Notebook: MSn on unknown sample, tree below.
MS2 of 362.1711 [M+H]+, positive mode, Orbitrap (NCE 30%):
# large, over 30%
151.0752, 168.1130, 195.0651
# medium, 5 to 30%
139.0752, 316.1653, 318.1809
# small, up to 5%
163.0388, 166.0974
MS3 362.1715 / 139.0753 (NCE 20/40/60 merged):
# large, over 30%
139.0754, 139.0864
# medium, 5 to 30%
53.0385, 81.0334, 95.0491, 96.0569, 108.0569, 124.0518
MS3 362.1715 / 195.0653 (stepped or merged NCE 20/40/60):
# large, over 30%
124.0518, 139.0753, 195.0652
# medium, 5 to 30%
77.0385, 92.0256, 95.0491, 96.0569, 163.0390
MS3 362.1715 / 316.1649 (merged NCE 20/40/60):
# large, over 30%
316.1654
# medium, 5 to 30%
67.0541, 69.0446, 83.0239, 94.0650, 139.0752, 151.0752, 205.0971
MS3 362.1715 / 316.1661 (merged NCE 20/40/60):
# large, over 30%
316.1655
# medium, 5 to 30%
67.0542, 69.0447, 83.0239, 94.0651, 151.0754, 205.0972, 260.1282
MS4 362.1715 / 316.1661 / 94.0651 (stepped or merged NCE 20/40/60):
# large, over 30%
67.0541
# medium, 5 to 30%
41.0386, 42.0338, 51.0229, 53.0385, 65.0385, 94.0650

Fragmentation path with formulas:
C18H24N3O5+, minus C10H13N3O3 gives C8H11O2+
C18H24N3O5+, minus C8H13N3O gives C10H11O4+
C18H24N3O5+, minus CH2O2 gives C17H22N3O3+, minus C11H14N2O3 gives C6H8N+
- What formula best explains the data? C18H23N3O5
- Suggested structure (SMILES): COc1cc(OC)cc(C(C(=O)O)N2CCCC(c3nc(C)no3)C2)c1
